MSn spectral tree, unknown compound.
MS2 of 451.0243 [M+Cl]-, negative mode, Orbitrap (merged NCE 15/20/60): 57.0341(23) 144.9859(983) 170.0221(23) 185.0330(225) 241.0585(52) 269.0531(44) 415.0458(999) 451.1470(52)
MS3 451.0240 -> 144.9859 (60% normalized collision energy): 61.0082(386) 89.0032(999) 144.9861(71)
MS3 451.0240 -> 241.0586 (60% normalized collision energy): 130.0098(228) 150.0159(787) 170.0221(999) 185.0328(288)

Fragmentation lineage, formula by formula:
C18H13Cl2F4N2O3- -(C12H10ClF3N2O2)-> C6H3ClFO-
{"formula": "C18H13ClF4N2O3", "smiles": "CC(O)(COc1ccc(Cl)c(F)c1)C(=O)Nc1ccc(C#N)c(C(F)(F)F)c1", "name": "S-23"}
